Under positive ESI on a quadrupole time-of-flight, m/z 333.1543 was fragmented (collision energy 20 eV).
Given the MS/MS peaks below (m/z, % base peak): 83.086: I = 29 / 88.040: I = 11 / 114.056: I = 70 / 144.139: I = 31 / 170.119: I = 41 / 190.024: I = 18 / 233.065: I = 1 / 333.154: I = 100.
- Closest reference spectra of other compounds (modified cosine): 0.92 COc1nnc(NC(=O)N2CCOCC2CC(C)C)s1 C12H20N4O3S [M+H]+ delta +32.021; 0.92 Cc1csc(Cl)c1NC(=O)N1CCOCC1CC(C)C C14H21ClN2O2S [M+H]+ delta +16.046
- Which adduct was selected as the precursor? [M+H]+
- Which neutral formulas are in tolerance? C11H20F4N4O3 (-0.4 ppm), C15H23F2N2O2P (+1.5 ppm), C14H19F3N4O2 (+3.0 ppm), C9H22F2N6O3S (+8.5 ppm); 50 CHNOPSFCl formulas within 10 ppm
- Which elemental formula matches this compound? C14H19F3N4O2
- Assign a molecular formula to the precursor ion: C14H20F3N4O2+
- Can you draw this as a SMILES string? CC(C)CC1COCCN1C(=O)Nc1ccc(C(F)(F)F)nn1
- Identify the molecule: 3-(2-methylpropyl)-N-[6-(trifluoromethyl)pyridazin-3-yl]morpholine-4-carboxamide
